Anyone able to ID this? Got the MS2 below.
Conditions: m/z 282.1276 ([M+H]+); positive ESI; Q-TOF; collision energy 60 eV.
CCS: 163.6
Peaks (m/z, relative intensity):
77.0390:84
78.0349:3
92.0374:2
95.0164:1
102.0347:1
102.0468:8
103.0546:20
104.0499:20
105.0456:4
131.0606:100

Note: [M+H]+ assumed; M = 282.1276 - 1.0073 = 281.1203 Da.
10 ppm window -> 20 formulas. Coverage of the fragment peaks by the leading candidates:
C11H13F2N7 +1.0 ppm, 100%
C13H19N3O2S +1.9 ppm, 100%
C15H20ClNO2 +7.4 ppm, 100%
C14H20NO3P +8.0 ppm, 100%
C13H16FN3O3 +9.8 ppm, 100%
NOTE: C13H19N3O2S and C11H13F2N7 tie on coverage -> reporting C13H19N3O2S (+1.9 ppm, RDBE 6)
Subformula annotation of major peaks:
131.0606 C8H7N2+, loss of C5H13NO2S
77.0390 C6H5+, loss of C7H15N3O2S; phenyl
Rough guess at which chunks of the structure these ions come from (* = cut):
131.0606 *Cc1ccc2cn[nH]c2c1
Formula C13H19N3O2S - structure CCN(CCS(C)(=O)=O)Cc1ccc2cn[nH]c2c1.
